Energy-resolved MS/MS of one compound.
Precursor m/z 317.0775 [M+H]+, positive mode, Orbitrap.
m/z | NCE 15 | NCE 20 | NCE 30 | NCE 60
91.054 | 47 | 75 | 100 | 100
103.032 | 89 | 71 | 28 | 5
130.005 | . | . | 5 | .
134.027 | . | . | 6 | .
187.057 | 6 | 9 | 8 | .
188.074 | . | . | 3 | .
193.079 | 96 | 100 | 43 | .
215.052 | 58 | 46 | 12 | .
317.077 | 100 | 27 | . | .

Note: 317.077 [C16H17N2OS2+] is the top peak at low CE, replaced by 91.054 [C7H7+] once the energy is high.
Formula	C16H16N2OS2
Smiles	C1(SCc2ccccc2)=NCCN1C(=O)Cc1cccs1
